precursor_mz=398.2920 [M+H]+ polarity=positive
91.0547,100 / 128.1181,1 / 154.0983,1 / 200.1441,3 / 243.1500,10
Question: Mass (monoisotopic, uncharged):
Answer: 397.2842
Question: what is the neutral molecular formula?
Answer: C23H35N5O
Question: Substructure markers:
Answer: 91.0547 = benzyl/tropylium
Question: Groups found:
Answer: secondary amine, tertiary amine, urea, benzene ring, piperidine, piperazine, pyrrolidine
Question: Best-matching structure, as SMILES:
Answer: O=C(NC1CC2CCC(C1)N2Cc1ccccc1)N1CCC(N2CCNCC2)C1
Question: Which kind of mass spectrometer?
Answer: Bruker timsTOF Pro 2
Question: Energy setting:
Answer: 60 eV
Question: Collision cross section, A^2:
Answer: 203.6
